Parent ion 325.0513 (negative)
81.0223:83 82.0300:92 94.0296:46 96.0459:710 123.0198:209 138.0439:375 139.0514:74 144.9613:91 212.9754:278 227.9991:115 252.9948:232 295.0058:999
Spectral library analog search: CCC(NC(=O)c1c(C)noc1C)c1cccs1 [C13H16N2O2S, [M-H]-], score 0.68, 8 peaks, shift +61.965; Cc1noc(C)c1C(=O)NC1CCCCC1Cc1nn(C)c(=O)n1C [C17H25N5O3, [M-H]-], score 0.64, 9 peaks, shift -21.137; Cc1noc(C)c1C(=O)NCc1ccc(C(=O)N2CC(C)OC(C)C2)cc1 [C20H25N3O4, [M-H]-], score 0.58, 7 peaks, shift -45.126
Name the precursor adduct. [M-H]-
What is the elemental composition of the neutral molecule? C15H16Cl2N2O2
Which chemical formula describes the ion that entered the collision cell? C15H15Cl2N2O2-
Fragment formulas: 295.0058 C13H9Cl2N2O2-, 227.9991 C10H8Cl2NO-, 138.0439 C6H6N2O2-, 123.0198 C5H3N2O2-, 96.0459 C5H6NO-
Groups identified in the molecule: amide; benzene ring; aryl chloride
Inferred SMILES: Cc1noc(C)c1C(=O)NC(C)(C)c1ccc(Cl)c(Cl)c1
MS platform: Bruker timsTOF Pro 2
Energy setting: 40 eV
Collision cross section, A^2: 174.9
